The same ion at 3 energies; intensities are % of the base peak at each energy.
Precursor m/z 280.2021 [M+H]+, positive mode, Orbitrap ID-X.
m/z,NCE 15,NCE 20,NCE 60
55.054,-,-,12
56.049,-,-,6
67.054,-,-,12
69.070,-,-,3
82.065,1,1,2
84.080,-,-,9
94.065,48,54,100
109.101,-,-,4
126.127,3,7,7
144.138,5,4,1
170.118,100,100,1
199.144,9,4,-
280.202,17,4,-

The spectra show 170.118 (C9H16NO2+) as the strongest signal at low energy, with 94.065 (C6H8N+) taking its place at high energy.
Q: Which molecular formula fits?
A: C15H25N3O2
Q: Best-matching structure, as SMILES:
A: c1ccc(CNC(=O)N2CCC(CC)(CO)CC2)n1C
